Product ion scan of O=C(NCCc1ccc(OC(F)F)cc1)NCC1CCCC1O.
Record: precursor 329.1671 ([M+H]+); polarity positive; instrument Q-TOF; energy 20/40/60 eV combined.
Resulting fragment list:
# +++ (> 30 %)
81.071 98.097 116.108 171.062 311.157
# ++ (5–30 %)
121.066 188.089 329.168
Ion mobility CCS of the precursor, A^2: 168.1
